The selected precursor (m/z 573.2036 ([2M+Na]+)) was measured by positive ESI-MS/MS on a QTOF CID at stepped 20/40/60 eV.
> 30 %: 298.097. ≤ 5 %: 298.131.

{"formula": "C14H14FN3O2", "precursor_ion": "C28H28F2N6NaO4+"}
